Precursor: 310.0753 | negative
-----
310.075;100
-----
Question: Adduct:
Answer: [M-H]-
Question: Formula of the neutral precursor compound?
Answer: C17H14ClN3O
Question: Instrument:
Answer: Orbitrap ID-X
Question: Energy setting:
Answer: NCE 20
